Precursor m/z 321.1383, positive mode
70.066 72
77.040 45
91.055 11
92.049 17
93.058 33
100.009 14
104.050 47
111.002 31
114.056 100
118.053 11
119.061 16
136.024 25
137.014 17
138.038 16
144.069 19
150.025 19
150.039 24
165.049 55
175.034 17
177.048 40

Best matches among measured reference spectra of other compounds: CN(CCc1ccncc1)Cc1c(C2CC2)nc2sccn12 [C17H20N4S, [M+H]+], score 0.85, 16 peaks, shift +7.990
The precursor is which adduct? [M+H]+
What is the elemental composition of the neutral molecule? C15H20N4O2S
Note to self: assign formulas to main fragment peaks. 165.049 C8H9N2S+, 114.056 C5H8NO2+, 70.066 C4H8N+
double_bond_equivalents: 8
Predicted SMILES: CN(CCN1CCOC1=O)Cc1c(C2CC2)nc2sccn12
Instrument: Bruker timsTOF Pro 2
Energy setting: 60 eV
Collision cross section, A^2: 166.9
